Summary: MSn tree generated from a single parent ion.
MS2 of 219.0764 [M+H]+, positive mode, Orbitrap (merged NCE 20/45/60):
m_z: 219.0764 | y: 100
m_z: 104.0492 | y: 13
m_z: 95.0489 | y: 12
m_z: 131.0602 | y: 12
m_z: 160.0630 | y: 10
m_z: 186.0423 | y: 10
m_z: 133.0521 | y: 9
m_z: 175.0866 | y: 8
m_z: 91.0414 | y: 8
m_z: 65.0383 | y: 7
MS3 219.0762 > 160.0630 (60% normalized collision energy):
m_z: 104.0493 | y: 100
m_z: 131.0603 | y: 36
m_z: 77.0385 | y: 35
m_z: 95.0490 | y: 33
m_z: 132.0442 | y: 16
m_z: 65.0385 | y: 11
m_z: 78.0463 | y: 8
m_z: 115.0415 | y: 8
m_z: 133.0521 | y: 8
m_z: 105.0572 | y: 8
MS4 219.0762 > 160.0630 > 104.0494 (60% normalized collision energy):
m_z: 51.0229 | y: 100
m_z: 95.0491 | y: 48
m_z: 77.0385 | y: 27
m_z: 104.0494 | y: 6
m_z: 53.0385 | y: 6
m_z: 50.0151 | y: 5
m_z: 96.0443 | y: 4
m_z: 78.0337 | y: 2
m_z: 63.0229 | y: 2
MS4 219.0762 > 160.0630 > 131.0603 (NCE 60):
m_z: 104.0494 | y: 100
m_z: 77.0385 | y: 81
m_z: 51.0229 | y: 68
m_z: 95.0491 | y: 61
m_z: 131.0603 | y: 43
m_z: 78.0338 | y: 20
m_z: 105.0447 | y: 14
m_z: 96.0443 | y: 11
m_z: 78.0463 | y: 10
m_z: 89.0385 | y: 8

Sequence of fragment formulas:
C11H11N2O3+ -(C2H3O2)-> C9H8N2O+ -(CHO)-> C8H7N2+
Formula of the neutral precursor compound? C11H10N2O3
Assigned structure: COc1c(C(=O)O)cnn1-c1ccccc1
